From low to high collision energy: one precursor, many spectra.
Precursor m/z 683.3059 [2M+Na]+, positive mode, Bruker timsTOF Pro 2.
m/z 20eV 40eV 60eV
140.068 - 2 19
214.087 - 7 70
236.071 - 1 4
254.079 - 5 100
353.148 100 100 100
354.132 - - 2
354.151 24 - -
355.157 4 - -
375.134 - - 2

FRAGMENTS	353.148 C18H22N2NaO4+, 214.087 C13H12NO2+, 140.068 C5H11NNaO2+
FORMULA	C18H22N2O4
SMILES	CC(C)C(NC(=O)CCCc1ncc(-c2ccccc2)o1)C(=O)O
